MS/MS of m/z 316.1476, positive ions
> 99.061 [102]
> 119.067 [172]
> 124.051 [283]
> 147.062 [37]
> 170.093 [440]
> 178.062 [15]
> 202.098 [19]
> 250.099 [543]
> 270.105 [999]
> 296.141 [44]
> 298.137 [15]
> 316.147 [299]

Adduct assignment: [M+H]+
Top-ranked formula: C14H19F2N3O3
Fragment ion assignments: 296.141 C14H19FN3O3+; 270.105 C12H14F2N3O2+; 147.062 C7H9F2O+; 119.067 C6H9F2+; 99.061 C6H8F+
2D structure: FC1(F)CCC(C(=O)Nc2nn(C)cc2C(=O)OCC)CC1
Which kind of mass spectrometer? Bruker timsTOF Pro 2
CE: 20 eV
CCS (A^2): 175.3
